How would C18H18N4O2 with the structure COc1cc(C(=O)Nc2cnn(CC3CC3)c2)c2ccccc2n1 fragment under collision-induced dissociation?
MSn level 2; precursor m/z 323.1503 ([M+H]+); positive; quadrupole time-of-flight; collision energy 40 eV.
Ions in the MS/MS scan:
m/z	Relative intensity	Annotation
159.068	100
323.150	26	C18H19N4O2+
269.103	17	C14H13N4O2+
128.050	14	C9H6N+
186.055	14	C11H8NO2+
144.044	12	C9H6NO+
130.065	11	C9H8N+
168.080	9
158.061	9	C10H8NO+
176.071	7
172.040	6	C10H6NO2+
136.087	6	C7H10N3+
